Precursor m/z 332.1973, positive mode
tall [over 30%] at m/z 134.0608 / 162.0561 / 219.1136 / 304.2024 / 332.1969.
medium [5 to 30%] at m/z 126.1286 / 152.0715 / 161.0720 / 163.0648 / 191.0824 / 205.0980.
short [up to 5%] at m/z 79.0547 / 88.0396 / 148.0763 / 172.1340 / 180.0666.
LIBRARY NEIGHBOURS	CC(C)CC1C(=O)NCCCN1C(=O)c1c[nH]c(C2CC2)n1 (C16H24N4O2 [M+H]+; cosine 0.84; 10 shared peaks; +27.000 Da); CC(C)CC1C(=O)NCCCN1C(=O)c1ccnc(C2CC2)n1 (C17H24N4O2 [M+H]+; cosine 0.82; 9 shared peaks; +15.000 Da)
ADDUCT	[M+H]+
NEUTRAL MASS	331.1896
FORMULA	C18H25N3O3
SMILES	CC(C)CC1C(=O)NCCCN1C(=O)c1cc2c(cn1)OCCC2
NAME	3-(2-methylpropyl)-4-{2H,3H,4H-pyrano[2,3-c]pyridine-6-carbonyl}-1,4-diazepan-2-one
INSTRUMENT	Bruker timsTOF Pro 2
COLLISION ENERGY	stepped 20/40/60 eV
CCS	177.9
